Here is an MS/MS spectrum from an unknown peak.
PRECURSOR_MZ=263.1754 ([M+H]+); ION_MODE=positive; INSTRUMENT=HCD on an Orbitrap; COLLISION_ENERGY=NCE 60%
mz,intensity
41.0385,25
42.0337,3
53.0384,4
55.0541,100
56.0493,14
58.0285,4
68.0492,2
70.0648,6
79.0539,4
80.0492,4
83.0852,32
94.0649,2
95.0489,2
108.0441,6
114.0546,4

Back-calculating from [M+H]+, 263.1754 - 1.0073 yields a neutral mass of 262.1681 Da.
Within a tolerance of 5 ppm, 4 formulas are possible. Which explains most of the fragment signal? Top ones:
C15H22N2O2 0.0 ppm, 100%
C8H22N8S -2.6 ppm, 92%
C10H23ClN6 +3.2 ppm, 88%
C12H23FN2O3 -4.4 ppm, 92%
Anyone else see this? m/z 108.0441 fits C6H6NO+ from C15H22N2O2 but nothing from C8H22N8S.
Fragment-based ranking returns C15H22N2O2; error = 0.0 ppm, RDBE = 6.
Going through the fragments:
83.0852 C6H11+, loss of C9H12N2O2
70.0648 C4H8N+, loss of C11H15NO2
56.0493 C3H6N+, loss of C12H17NO2
55.0541 C4H7+, loss of C11H16N2O2
41.0385 C3H5+, loss of C12H18N2O2
For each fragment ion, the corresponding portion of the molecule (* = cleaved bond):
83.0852 *CC1CCCC1
55.0541 *CCCC*
Structure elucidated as CN(CC1CCCC1)C(=O)Cc1cc(C2CC2)no1; its formula is C15H22N2O2.
